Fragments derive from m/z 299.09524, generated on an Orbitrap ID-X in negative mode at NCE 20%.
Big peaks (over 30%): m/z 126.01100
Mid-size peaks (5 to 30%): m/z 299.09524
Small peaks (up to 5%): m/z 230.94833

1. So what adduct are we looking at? [M-H]-
2. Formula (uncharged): C17H17ClN2O
3. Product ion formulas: 126.01100 C6H5ClN-
4. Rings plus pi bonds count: 10
5. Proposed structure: O=C(Nc1ccc(Cl)cc1)NC1CCCc2ccccc21
